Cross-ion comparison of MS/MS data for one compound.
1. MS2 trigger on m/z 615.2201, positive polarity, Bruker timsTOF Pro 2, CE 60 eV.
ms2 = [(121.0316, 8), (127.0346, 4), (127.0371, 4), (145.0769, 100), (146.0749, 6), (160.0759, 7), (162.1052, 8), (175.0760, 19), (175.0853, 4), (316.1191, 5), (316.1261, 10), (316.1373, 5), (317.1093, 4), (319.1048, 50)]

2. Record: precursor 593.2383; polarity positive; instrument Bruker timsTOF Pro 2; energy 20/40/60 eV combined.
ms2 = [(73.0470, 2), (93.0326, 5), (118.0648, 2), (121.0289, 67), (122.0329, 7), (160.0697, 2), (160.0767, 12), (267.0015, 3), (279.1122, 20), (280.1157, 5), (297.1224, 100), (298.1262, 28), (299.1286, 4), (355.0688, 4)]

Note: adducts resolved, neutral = 296.1154 from 615.2201 as [2M+Na]+; 296.1155 from 593.2383 as [2M+H]+.
{"formula": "C17H16N2O3", "fragments": "from the [2M+H]+ precursor, 297.1224 C17H17N2O3+, 279.1122 C17H15N2O2+, 160.0767 C10H10NO+, 121.0289 C7H5O2+, 93.0326 C6H5O+", "smiles": "O=C1CC(CNC(=O)c2cccc(O)c2)c2ccccc2N1"}
